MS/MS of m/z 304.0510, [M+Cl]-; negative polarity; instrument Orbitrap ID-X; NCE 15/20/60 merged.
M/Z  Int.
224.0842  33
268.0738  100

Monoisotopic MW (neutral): 269.0819. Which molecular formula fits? C13H16ClNO3. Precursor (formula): C13H16Cl2NO3-. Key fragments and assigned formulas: 268.0738 C13H15ClNO3-, 224.0842 C12H15ClNO-. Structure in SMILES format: CC(C)(C)C(=O)NCc1ccc(Cl)c(C(=O)O)c1. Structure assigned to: 2-chloro-5-[(2,2-dimethylpropanamido)methyl]benzoic acid.
